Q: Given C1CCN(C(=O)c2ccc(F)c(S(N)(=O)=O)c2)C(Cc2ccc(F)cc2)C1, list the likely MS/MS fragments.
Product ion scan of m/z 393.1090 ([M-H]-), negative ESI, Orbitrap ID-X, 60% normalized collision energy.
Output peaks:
strong (>30%): 77.9650 79.9806 90.0344 263.0488
medium (5-30%): 41.9981 61.9701 78.9729 110.0405 111.0246 152.9883 153.9967 174.0020 199.0872 209.0022 215.0821
